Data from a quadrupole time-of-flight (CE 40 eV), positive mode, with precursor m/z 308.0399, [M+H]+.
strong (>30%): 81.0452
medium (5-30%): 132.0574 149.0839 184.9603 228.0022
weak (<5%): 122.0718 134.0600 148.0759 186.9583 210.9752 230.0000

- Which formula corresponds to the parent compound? C13H14BrN3O
- Which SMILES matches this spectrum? Brc1ccc2c(c1)CN(Cc1c[nH]cn1)CCO2
